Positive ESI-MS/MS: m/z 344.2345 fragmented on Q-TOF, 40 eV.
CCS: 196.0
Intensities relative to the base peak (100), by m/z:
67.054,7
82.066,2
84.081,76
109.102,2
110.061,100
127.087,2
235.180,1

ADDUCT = [M+H]+
NEUTRAL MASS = 343.2260
PRECURSOR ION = C20H30N3O2+
FRAGMENTS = 110.061 C6H8NO+; 84.081 C5H10N+; 67.054 C5H7+
DIAGNOSTIC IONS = 84.081 = tetrahydropyridinium (piperidine type)
FORMULA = C20H29N3O2
RDBE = 8
GROUPS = urea, pyridine, piperidine
NAME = 4-[(3-methylpyridin-4-yl)oxy]-N-{spiro[2.5]octan-1-yl}piperidine-1-carboxamide
SMILES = Cc1cnccc1OC1CCN(C(=O)NC2CC23CCCCC3)CC1
